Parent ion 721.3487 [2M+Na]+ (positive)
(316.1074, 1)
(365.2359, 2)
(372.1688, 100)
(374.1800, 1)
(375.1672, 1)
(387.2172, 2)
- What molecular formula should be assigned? C21H23N3O2
- Assigned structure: CC1CC1N(C(=O)c1cnc2onc(C(C)(C)C)c2c1)c1ccccc1
- Name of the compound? 3-tert-butyl-N-(2-methylcyclopropyl)-N-phenyl-[1,2]oxazolo[5,4-b]pyridine-5-carboxamide
- Instrument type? Bruker timsTOF Pro 2
- CE: 40 eV
- CCS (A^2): 272.9
